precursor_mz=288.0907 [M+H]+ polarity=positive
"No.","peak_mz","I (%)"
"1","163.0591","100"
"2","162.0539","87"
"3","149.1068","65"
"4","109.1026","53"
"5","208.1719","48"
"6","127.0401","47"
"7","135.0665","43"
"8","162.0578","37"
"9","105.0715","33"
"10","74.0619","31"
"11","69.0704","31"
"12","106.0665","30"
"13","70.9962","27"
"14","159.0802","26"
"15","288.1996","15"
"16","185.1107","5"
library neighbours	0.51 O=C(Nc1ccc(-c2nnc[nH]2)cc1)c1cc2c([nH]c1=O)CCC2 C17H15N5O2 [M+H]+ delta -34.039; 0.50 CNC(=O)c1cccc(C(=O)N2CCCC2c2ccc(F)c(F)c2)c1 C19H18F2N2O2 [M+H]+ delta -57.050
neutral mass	287.0827
formula	C12H17NO5S
precursor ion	C12H18NO5S+
rdbe	5
smiles	CCc1ccccc1S(=O)(=O)NC(C(=O)O)C(C)O
instrument	Bruker timsTOF Pro 2
collision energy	stepped 20/40/60 eV
ccs	170.3
